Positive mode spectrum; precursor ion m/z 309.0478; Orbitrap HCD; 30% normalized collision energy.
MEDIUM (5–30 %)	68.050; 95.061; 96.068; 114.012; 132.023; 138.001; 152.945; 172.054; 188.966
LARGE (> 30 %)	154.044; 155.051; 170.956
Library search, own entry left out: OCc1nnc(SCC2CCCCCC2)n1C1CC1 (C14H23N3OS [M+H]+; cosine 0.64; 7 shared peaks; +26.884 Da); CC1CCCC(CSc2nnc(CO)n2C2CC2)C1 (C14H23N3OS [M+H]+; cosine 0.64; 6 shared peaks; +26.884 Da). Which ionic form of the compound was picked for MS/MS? [M+H]+. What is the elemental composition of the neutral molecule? C12H12N4O2S2. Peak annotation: 154.044 C6H8N3S+, 138.001 C6H4NOS+, 114.012 C3H4N3S+. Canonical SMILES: C=CCn1c(CSc2ccccc2[N+](=O)[O-])n[nH]c1=S.
